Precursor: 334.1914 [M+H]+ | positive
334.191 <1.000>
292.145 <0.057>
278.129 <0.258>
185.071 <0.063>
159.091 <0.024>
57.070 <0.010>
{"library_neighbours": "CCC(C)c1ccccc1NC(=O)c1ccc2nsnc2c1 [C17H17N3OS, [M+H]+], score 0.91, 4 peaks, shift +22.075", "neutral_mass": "333.1841", "formula": "C21H23N3O", "precursor_ion": "C21H24N3O+", "groups": "amide, benzene ring, pyrazole", "smiles": "Cc1c(C(=O)Nc2ccc(C(C)(C)C)cc2)cnn1-c1ccccc1", "name": "N-(4-tert-butylphenyl)-5-methyl-1-phenylpyrazole-4-carboxamide", "instrument": "Orbitrap ID-X", "collision_energy": "NCE 20"}
